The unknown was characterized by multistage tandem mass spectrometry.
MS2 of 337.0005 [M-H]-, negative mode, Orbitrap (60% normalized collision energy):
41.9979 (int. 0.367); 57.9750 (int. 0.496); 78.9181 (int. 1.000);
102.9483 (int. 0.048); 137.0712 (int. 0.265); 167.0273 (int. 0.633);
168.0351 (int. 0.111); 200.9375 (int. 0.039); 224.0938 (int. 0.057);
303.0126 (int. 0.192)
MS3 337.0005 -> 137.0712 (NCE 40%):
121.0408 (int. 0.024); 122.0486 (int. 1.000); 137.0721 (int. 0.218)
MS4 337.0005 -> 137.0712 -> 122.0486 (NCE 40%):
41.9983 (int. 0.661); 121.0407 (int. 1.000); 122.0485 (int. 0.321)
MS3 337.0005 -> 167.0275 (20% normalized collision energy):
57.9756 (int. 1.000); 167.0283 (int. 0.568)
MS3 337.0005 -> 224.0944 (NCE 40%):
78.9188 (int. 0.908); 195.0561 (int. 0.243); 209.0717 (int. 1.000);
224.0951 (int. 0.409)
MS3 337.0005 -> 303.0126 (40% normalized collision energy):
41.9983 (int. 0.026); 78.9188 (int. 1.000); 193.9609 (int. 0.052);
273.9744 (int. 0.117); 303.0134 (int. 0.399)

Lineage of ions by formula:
C14H14BrN2OS- -(C7H5BrS)-> C7H9N2O- -(CH3)-> C6H6N2O-
C14H14BrN2OS- -(C7H7Br)-> C7H7N2OS-
C14H14BrN2OS- -(H2S)-> C14H12BrN2O-
1. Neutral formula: C14H15BrN2OS
2. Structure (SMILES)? CCc1c(C)[nH]c(SCc2ccc(Br)cc2)nc1=O
